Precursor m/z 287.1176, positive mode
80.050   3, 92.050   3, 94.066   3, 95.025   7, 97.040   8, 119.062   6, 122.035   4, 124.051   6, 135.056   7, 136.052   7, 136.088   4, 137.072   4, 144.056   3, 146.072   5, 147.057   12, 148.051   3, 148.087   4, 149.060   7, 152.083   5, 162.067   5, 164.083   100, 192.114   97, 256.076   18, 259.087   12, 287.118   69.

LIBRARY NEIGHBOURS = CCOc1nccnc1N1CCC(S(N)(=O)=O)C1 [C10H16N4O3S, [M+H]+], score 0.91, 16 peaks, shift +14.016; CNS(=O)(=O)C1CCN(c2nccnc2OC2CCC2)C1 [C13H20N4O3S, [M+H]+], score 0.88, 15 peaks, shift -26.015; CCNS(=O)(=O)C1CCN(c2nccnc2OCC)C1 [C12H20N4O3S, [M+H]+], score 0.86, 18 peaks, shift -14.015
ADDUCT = [M+H]+
CANDIDATE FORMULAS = C11H18N4O3S (+1.3 ppm), C7H17F2N6O2P (-5.4 ppm), C13H19ClN2O3 (+6.7 ppm), C9H17F3N4OS (+9.8 ppm); 33 CHNOPSFCl formulas within 10 ppm
FORMULA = C11H18N4O3S
FRAGMENTS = 259.087 C9H15N4O3S+; 256.076 C10H14N3O3S+; 192.114 C10H14N3O+; 164.083 C8H10N3O+; 147.057 C8H7N2O+; 136.052 C6H6N3O+; 97.040 C4H5N2O+; 95.025 C4H3N2O+
NAME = 1-(3-ethoxypyrazin-2-yl)-N-methylpyrrolidine-3-sulfonamide
SMILES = CCOc1nccnc1N1CCC(S(=O)(=O)NC)C1
INSTRUMENT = Bruker timsTOF Pro 2
COLLISION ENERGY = stepped 20/40/60 eV
CCS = 161.0
